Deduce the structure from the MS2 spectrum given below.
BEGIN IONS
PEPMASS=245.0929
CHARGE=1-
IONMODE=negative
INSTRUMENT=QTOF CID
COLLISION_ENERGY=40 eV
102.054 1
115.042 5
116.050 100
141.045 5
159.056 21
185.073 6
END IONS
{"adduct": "[M-H]-", "neutral_mass": "246.1004", "neutral_losses": "C2H4O2 (acetic acid) to 185.073", "formula": "C13H14N2O3", "rdbe": "8", "groups": "carboxylic acid, amide, nitrile, benzene ring", "smiles": "CC(CC(=O)O)NC(=O)c1ccc(CC#N)cc1"}
